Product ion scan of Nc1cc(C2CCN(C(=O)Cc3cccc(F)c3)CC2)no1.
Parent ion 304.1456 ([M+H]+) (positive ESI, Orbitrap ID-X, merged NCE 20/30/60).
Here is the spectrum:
+++ (above 30% of base peak): 84.0806 [C5H10N+]; 109.0450 [C7H6F+]; 151.0865 [C8H11N2O+]; 168.1130 [C8H14N3O+]
++ (5-30%): 55.0542 [C4H7+]; 56.0495 [C3H6N+]; 106.0651 [C7H8N+]; 304.1456 [C16H19FN3O2+]
